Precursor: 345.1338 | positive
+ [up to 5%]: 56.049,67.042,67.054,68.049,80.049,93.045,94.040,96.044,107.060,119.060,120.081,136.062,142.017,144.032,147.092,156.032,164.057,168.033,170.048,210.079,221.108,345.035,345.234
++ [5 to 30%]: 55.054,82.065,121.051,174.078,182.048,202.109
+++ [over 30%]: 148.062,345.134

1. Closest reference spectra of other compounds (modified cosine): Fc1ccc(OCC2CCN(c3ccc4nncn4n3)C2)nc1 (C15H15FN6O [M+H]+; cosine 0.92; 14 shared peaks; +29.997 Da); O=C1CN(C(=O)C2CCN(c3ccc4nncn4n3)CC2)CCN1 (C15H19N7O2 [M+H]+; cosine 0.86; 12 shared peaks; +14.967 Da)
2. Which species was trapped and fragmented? [M+H]+
3. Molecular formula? C15H17ClN8
4. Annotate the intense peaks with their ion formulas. 202.109 C10H12N5+, 148.062 C6H6N5+, 121.051 C5H5N4+, 82.065 C5H8N+, 55.054 C4H7+
5. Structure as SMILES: c1(Cl)cnc(N(C)C2CCN(c3ccc4nncn4n3)CC2)nc1
6. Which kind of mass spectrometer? Orbitrap ID-X
7. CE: NCE 20/45/60 merged
